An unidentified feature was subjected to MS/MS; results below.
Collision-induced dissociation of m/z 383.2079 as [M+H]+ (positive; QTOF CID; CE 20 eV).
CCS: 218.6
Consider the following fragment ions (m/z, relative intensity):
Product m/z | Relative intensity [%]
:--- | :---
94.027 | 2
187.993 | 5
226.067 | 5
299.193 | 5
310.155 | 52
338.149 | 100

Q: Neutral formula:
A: C21H26N4O3
Q: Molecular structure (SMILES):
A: CN(C)C(=O)C1(CNC(=O)c2ccc(-c3nc(C4CC4)no3)cc2)CCCC1
